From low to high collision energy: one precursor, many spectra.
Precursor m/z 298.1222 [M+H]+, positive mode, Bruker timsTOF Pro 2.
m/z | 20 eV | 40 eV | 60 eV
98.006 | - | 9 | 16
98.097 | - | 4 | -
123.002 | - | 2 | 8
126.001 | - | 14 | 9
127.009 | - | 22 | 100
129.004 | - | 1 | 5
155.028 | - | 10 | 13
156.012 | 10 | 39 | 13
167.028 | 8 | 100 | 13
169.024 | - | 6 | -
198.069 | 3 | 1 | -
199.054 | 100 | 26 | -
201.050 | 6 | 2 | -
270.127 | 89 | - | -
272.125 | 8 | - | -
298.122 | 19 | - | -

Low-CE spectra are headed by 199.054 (C8H11N2O2S+); high-CE spectra are headed by 127.009 (C5H5NOS+).
Fragments: 270.127 C12H20N3O2S+; 199.054 C8H11N2O2S+; 167.028 C7H7N2OS+; 156.012 C6H6NO2S+; 155.028 C6H7N2OS+; 127.009 C5H5NOS+; 126.001 C5H4NOS+; 98.006 C4H4NS+
Formula: C13H19N3O3S
Name: 4-[2-(methoxymethyl)-1,3-thiazole-4-carbonyl]-3-(propan-2-yl)piperazin-2-one
Smiles: COCc1nc(C(=O)N2CCNC(=O)C2C(C)C)cs1
